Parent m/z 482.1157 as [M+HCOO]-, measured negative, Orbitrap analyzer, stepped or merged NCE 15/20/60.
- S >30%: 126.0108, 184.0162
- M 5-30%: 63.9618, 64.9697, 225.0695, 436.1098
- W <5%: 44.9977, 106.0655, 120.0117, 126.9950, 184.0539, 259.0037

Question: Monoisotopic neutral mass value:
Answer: 437.1176
Question: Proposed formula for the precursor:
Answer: C21H25ClN3O6S-
Question: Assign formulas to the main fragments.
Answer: 436.1098 C20H23ClN3O4S-; 184.0162 C8H7ClNO2-; 64.9697 HO2S-
Question: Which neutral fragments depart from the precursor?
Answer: CH2O2 (formic acid from the adduct) to 436.1098
Question: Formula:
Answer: C20H24ClN3O4S
Question: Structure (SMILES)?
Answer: O=C(COc1ccc(Cl)cc1)NCCS(=O)(=O)N1CCN(c2ccccc2)CC1
